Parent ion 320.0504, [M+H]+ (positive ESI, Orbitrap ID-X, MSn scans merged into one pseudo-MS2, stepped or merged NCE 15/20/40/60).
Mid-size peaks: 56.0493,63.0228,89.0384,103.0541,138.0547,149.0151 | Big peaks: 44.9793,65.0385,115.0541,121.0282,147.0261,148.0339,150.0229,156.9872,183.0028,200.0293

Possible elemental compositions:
C16H14ClNO2S (-0.8 ppm), C14H10FN3O3S (+1.4 ppm), C11H11F2N3O4S (-2.2 ppm), C19H7F2NO2 (-4.3 ppm); 37 CHNOPSFCl formulas within 5 ppm
Formula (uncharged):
C16H14ClNO2S
Structure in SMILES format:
O=C1NC(CCSc2ccc(Cl)cc2)Oc2ccccc21
Q: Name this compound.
2-{2-[(4-chlorophenyl)sulfanyl]ethyl}-2,3-dihydro-4H-1,3-benzoxazin-4-one
